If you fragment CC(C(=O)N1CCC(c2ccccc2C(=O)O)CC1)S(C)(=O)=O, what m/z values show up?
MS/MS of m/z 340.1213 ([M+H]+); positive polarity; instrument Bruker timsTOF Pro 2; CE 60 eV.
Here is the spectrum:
91.0549 10 C7H7+
115.0546 37 C9H7+
117.0701 39 C9H9+
127.0547 17 C10H7+
128.0625 100 C10H8+
130.0651 7 C9H8N+
131.0495 12 C9H7O+
134.0374 5 C8H6O2+
141.0704 14 C11H9+
142.0768 8 C11H10+
143.0862 63 C11H11+
144.0571 6 C10H8O+
145.0650 20 C10H9O+
147.0441 17 C9H7O2+
153.0701 7 C12H9+
154.0653 12
168.0814 16 C12H10N+
170.0969 15 C12H12N+
172.0761 12 C11H10NO+
186.0921 11 C12H12NO+
Ion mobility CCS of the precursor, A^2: 177.5
